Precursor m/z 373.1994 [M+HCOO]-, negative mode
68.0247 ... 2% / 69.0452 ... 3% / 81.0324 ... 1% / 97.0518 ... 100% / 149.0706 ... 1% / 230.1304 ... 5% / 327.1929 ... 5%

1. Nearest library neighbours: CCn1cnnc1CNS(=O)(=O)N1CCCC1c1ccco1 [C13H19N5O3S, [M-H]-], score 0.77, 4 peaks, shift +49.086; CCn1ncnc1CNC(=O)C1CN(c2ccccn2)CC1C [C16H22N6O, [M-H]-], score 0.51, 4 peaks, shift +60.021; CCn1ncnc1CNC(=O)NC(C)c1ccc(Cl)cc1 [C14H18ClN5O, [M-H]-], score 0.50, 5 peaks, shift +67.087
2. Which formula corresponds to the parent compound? C17H24N6O
3. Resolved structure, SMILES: N1(c2ccccc2)CCC(CNC(=O)NCc2nncn2CC)C1
4. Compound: 3-[(4-ethyl-4H-1,2,4-triazol-3-yl)methyl]-1-[(1-phenylpyrrolidin-3-yl)methyl]urea
5. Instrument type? Bruker timsTOF Pro 2
6. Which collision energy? 40 eV
7. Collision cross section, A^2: 194.8
